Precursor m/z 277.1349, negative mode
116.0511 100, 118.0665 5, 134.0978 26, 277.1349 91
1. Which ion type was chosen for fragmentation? [M-H]-
2. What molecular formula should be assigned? C18H18N2O
3. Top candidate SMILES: CC(C)c1ccc(NC(=O)c2c[nH]c3ccccc23)cc1
4. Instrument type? Bruker timsTOF Pro 2
5. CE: stepped 20/40/60 eV
6. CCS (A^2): 174.7
